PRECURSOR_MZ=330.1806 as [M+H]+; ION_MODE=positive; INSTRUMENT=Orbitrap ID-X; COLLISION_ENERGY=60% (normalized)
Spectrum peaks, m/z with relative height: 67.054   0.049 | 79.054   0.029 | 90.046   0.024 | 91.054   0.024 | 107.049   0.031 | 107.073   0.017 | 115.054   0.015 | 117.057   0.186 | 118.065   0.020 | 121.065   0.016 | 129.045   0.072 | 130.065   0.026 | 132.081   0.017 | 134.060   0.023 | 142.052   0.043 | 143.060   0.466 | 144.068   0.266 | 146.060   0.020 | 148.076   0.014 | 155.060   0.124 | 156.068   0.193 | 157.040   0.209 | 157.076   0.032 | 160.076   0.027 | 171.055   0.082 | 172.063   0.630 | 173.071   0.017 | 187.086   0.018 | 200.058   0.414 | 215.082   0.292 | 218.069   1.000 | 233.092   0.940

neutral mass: 329.1739
precursor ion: C18H24N3O3+
fragments: 200.058 C11H8N2O2+, 172.063 C10H8N2O+, 143.060 C9H7N2+
formula: C18H23N3O3
rdbe: 9
groups: amide, alcohol, methoxy, benzene ring, pyrazole
smiles: COc1ccc(C)cc1-n1ccc(C(=O)N(C)CC(O)C2CC2)n1
